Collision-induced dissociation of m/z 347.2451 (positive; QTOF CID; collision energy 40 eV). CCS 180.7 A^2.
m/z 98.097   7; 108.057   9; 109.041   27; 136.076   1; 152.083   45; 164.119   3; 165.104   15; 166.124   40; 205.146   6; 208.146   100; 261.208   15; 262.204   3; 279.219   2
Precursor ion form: [M+H]+
Neutral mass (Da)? 346.2369
Possible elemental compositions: C19H30N4O2 (+2.7 ppm), C19H38OS2 (+4.1 ppm), C16H34N4O2S (-7.0 ppm); 16 CHNOPSFCl formulas within 10 ppm
Identify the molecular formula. C19H30N4O2
Calculated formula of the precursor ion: C19H31N4O2+
Proposed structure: n1(C(C)CC)nc(C(=O)N2CCN(C(=O)C3CC3)CC2(C)C)cc1C
